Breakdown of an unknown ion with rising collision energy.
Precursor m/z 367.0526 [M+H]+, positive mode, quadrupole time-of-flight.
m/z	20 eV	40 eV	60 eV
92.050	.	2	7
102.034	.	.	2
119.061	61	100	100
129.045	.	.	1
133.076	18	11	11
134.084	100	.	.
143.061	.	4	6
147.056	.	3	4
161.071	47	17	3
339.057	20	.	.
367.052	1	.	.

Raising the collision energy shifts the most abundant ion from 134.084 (C8H10N2+) to 119.061 (C7H7N2+).
- Anyone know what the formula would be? C16H15ClN2O4S
- What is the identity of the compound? 4-(3-chloro-4-methoxybenzenesulfonyl)-3-methyl-1,2,3,4-tetrahydroquinoxalin-2-one
- Connectivity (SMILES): COc1ccc(S(=O)(=O)N2c3ccccc3NC(=O)C2C)cc1Cl
